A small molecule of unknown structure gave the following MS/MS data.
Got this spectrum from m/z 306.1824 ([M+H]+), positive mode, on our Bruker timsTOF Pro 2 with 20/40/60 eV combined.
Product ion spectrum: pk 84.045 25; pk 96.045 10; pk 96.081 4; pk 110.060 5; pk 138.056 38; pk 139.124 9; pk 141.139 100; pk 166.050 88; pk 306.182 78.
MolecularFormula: C16H23N3O3. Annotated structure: Cc1cc(O)cc(=O)n1CC(=O)N1CC2CN(C)CC2(C)C1.
